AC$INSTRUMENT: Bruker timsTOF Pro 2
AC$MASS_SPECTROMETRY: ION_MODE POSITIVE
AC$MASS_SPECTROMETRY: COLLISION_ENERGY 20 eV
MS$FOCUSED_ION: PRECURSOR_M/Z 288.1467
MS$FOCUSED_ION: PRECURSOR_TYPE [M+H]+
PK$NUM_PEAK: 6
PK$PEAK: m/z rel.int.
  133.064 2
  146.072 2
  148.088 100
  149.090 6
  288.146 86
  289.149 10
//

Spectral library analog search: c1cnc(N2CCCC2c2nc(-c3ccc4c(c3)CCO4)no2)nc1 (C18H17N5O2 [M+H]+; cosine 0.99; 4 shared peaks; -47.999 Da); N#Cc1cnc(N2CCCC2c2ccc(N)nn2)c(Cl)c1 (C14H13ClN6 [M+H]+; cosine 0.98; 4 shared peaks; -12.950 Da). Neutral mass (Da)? 287.1382. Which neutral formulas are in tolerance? C9H20F3N5S (+0.9 ppm), C13H22ClN3O2 (-2.2 ppm), C14H17N5O2 (+4.2 ppm), C10H22FNO7 (+4.9 ppm), C11H23F2NO3S (+9.6 ppm); 20 CHNOPSFCl formulas within 10 ppm. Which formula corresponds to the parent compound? C14H17N5O2. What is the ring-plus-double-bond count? 9. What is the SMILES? N1(C(=O)c2ncoc2CC)CCCC1c1ccc(N)nn1. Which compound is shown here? 6-[1-(5-ethyl-1,3-oxazole-4-carbonyl)pyrrolidin-2-yl]pyridazin-3-amine.
